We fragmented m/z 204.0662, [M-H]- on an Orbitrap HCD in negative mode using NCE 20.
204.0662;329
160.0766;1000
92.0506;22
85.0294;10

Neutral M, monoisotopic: 205.0739. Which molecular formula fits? C11H11NO3. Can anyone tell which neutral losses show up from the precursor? CO2 (carbon dioxide) to 160.0766. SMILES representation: c1(C(=O)O)ccc(NC(=O)C2CC2)cc1.
